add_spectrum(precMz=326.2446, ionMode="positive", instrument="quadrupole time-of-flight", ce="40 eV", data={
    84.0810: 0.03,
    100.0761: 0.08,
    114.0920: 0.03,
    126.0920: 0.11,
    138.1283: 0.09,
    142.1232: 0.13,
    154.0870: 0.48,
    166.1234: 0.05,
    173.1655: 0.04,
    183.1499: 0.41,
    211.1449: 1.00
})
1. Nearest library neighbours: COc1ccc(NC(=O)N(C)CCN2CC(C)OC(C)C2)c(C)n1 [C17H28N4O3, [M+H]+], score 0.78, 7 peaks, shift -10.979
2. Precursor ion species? [M+H]+
3. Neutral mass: 325.2365
4. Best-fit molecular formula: C17H31N3O3
5. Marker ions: 100.0761 = methylene-morpholinium
6. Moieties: amide; lactam; tertiary amine; morpholine
7. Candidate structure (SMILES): CN(CCN1CCOC(C)(C)C1)C(=O)CC1CCCCNC1=O
